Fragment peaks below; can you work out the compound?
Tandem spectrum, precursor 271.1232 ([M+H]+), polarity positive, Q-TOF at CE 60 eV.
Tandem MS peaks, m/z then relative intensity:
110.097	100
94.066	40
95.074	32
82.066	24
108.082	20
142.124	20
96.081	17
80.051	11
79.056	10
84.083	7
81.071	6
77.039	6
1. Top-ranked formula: C11H18N4O2S
2. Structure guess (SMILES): COCC1CCCN(CC(=O)Nc2nncs2)C1
